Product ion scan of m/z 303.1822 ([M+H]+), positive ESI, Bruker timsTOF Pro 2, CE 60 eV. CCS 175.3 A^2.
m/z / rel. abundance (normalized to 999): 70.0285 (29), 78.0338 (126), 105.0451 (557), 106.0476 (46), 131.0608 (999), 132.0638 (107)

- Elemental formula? C16H22N4O2
- Substructure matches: urea, pyridine, morpholine, imidazole
- Structure, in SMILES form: CCC1(C)CN(C(=O)NCc2cn3ccccc3n2)CCO1
